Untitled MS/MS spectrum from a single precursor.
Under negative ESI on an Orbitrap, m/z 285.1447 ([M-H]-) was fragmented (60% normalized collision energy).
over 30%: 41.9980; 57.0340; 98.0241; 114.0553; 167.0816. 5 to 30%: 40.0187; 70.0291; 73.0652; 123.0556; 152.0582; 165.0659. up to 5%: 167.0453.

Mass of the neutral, [M-H]- basis: 285.1447 + 1.0073 = 286.1520 Da
Filtering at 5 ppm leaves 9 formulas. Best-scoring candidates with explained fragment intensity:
C14H23FN2OS +1.6 ppm, 54%
C11H24F2N2O2S -2.4 ppm, 67%
C13H22N2O5 -3.1 ppm, 100%
The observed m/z 165.0659 matches C8H9N2O2-, which is contained in C13H22N2O5 and absent from C11H24F2N2O2S.
Formula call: C13H22N2O5 | -3.1 ppm | RDBE 4
Here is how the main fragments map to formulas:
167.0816 C8H11N2O2-, loss of C5H10O3
165.0659 C8H9N2O2-, loss of C5H12O3
152.0582 C7H8N2O2-, loss of C6H13O3
114.0553 C5H8NO2-, loss of C8H13NO3
98.0241 C4H4NO2-, loss of C9H17NO3
73.0652 C4H9O-, loss of C9H12N2O4
70.0291 C3H4NO-, loss of C10H17NO4
57.0340 C3H5O-, loss of C10H16N2O4
41.9980 CNO-, loss of C12H21NO4; cyanate
Record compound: Boc-ala-pro-oh [C13H22N2O5] CC(NC(=O)OC(C)(C)C)C(=O)N1CCCC1C(=O)O
